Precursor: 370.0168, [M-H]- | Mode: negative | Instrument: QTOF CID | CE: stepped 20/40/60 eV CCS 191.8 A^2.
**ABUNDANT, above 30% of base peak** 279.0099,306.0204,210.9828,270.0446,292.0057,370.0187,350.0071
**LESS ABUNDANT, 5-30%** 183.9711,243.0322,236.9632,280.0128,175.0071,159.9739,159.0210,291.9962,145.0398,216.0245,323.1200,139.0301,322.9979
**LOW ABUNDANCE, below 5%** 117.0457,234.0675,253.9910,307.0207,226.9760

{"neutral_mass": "371.0240", "precursor_ion": "C15H11Cl2FN3O3-", "formula": "C15H12Cl2FN3O3", "rdbe": "10", "groups": "carboxylic acid, amide, benzene ring, pyrazole, aryl chloride", "name": "2-{1-[1-(2,4-dichlorophenyl)-1H-pyrazole-4-carbonyl]azetidin-3-yl}-2-fluoroacetic acid", "smiles": "O=C(O)C(F)C1CN(C(=O)c2cnn(-c3ccc(Cl)cc3Cl)c2)C1"}
